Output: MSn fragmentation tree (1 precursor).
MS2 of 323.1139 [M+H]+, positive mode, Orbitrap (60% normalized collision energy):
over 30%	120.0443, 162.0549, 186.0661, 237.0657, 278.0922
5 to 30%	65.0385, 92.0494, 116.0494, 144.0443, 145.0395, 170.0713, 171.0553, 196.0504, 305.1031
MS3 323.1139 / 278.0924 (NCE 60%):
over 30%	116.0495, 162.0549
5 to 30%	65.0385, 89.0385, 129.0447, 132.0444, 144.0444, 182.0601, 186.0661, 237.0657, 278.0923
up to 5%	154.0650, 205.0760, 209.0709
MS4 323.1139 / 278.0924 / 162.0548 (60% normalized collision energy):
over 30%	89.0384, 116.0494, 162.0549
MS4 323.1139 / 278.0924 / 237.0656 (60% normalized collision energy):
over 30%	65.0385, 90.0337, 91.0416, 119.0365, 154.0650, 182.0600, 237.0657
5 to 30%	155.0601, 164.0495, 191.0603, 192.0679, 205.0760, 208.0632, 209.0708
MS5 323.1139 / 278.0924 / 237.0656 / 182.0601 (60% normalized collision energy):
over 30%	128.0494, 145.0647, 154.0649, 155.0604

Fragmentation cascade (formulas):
C17H15N4O3+, minus CH3NO gives C16H12N3O2+, minus C2H3N gives C14H9N2O2+, minus C2HNO gives C12H8NO+
1. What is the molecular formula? C17H14N4O3
2. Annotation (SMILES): O=C(O)c1ccccc1Nc1ccnc(Nc2cccc(O)c2)n1
3. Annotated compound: 4-anilinopyrimidine 8c
